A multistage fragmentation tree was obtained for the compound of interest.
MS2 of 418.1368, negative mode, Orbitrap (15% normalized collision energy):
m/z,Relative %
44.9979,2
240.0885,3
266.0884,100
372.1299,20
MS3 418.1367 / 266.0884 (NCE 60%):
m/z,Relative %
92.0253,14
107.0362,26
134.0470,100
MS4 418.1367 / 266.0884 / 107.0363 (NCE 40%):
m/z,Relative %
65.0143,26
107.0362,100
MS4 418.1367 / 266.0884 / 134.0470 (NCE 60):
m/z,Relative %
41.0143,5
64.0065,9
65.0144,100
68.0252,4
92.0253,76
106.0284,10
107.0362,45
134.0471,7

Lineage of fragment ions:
C18H20N5O7-, minus C8H8O3 gives C10H12N5O4-, minus C5H8O4 gives C5H4N5-
{"adduct": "[M+HCOO]-", "formula": "C17H19N5O5", "np_class": "Carbohydrates / Nucleosides / Purine nucleos(t)ides", "smiles": "OCC1OC(n2cnc3c(NCc4ccc(O)cc4)ncnc32)C(O)C1O", "name": "N6-(4-Hydroxybenzyl)-adenosine"}
